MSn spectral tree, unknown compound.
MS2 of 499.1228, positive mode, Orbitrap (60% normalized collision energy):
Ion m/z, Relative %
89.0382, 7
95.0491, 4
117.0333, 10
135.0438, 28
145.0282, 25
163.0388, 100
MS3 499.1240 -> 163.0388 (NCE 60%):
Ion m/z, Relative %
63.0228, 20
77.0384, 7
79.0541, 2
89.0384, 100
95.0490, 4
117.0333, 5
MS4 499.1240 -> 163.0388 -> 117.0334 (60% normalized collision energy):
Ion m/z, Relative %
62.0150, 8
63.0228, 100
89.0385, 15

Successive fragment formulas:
C25H23O11+ -(C16H16O8)-> C9H7O3+ -(CH2O2)-> C8H5O+
1. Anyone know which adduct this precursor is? [M+H-H2O]+
2. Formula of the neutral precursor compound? C25H24O12
3. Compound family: Alcohols and polyols
4. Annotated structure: O=C(C=Cc1ccc(O)c(O)c1)OC1CC(O)(C(=O)O)CC(OC(=O)C=Cc2ccc(O)c(O)c2)C1O
5. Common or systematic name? Dicaffeoylquinic acid
